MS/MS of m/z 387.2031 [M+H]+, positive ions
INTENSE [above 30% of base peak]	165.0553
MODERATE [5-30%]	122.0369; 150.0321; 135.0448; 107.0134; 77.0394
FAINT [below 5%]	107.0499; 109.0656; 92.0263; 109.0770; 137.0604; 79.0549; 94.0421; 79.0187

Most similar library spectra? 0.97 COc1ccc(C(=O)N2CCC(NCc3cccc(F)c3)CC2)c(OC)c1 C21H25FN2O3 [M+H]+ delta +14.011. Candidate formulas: C20H26N4O4 (+1.1 ppm), C17H36ClO5P (-7.9 ppm), C17H36Cl2N2OS (+8.5 ppm); 76 CHNOPSFCl formulas within 10 ppm. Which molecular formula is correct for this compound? C20H26N4O4. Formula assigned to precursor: C20H27N4O4+. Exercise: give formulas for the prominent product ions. 165.0553 C9H9O3+, 135.0448 C8H7O2+, 109.0656 C7H9O+, 107.0499 C7H7O+, 107.0134 C6H3O2+, 77.0394 C6H5+. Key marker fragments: 135.0448 = methylenedioxybenzyl or methoxybenzoyl, 77.0394 = phenyl. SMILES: O=C(c1ccc(OC)cc1OC)N1CCCC1C(=O)NCc1cc(C)nn1C. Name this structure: 1-(2,4-dimethoxybenzoyl)-N-[(1,3-dimethyl-1H-pyrazol-5-yl)methyl]pyrrolidine-2-carboxamide. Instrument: Bruker timsTOF Pro 2. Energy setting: 60 eV. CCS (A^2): 189.4.
